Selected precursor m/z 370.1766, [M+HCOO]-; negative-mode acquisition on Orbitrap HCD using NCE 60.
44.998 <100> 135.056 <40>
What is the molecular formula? C19H23N3O2. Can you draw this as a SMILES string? c1cccc(C(CC)C(=O)NCCn2cnc(C3CC3)cc2=O)c1. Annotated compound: N-[2-(4-cyclopropyl-6-oxo-1,6-dihydropyrimidin-1-yl)ethyl]-2-phenylbutanamide.
